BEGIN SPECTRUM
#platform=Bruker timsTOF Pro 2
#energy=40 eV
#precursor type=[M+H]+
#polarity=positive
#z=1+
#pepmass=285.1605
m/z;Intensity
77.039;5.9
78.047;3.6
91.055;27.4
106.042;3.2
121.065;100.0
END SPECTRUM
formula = C17H20N2O2
smiles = COc1cccc(CN2CCC(Oc3ccncc3)C2)c1
